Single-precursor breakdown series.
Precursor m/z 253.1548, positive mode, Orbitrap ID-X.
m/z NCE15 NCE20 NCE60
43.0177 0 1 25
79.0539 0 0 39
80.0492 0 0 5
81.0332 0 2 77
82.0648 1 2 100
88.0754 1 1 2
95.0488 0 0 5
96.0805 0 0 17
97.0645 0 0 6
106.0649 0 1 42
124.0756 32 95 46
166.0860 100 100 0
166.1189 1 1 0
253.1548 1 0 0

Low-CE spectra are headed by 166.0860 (C9H12NO2+); high-CE spectra are headed by 82.0648 (C5H8N+).
adduct: [M+H]+
fragments: 166.0860 C9H12NO2+, 124.0756 C7H10NO+, 106.0649 C7H8N+, 96.0805 C6H10N+, 82.0648 C5H8N+, 81.0332 C5H5O+, 79.0539 C6H7+, 43.0177 C2H3O+
formula: C13H20N2O3
smiles: CC(=O)NCC(c1ccc(C)o1)N1CCOCC1
